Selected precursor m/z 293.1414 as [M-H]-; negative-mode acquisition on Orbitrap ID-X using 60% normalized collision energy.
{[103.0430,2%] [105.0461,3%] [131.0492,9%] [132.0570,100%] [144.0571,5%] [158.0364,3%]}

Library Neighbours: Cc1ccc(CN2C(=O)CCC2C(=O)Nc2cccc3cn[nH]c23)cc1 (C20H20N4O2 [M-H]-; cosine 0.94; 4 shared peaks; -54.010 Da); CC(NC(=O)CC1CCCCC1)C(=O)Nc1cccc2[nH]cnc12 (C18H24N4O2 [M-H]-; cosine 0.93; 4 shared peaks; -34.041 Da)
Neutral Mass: 294.1481
Formula: C17H18N4O
Fragments: 158.0364 C8H4N3O-; 144.0571 C8H6N3-; 132.0570 C7H6N3-
Smiles: CC(CNC(=O)Nc1ccc2[nH]ncc2c1)c1ccccc1
